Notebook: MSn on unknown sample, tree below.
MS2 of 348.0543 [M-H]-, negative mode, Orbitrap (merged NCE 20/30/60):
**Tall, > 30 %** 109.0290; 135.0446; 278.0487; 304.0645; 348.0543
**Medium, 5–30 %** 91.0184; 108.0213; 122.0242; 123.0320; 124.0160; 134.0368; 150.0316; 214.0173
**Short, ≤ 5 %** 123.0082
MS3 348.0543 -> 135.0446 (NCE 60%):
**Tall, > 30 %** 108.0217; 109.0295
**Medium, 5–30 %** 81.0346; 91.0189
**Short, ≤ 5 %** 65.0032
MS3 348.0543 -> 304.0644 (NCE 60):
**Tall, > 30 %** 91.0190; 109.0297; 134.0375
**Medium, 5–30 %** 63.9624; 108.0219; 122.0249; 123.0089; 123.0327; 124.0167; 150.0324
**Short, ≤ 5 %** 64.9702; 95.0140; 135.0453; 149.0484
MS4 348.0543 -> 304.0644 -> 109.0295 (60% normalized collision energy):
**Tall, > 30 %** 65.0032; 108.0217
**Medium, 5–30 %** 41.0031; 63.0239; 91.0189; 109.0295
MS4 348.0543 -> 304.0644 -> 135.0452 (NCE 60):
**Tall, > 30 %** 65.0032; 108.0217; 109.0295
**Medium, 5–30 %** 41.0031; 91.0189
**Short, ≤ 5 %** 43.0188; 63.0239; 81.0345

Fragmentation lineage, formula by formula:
C16H14NO6S- -(C8H7NO4S)-> C8H7O2-
C16H14NO6S- -(CO2)-> C15H14NO4S- -(C9H9NO2S)-> C6H5O2-
C16H14NO6S- -(CO2)-> C15H14NO4S- -(C7H7NO2S)-> C8H7O2-
- Formula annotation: C16H15NO6S
- Give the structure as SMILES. O1CCOc2ccc(S(=O)(=O)NCc3ccc(C(=O)O)cc3)cc21
